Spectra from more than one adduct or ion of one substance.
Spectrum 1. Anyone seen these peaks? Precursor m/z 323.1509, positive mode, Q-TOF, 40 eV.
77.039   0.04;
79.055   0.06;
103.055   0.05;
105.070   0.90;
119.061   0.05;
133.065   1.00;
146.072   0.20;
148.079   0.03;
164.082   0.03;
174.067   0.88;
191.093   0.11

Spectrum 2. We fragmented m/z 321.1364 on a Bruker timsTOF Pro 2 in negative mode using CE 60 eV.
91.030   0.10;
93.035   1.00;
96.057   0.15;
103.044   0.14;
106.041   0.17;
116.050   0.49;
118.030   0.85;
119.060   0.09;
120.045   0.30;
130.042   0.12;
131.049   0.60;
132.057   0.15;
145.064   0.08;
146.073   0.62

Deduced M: 322.1436 from 323.1509 as [M+H]+, 322.1437 from 321.1364 as [M-H]-.
Formula: C18H18N4O2
Fragments: from the [M+H]+ precursor, 191.093 C9H11N4O+, 174.067 C9H8N3O+, 146.072 C8H8N3+, 133.065 C9H9O+, 105.070 C8H9+
Smiles: Cc1cc2ncc(C(=O)NC3CCOc4ccccc43)c(C)n2n1
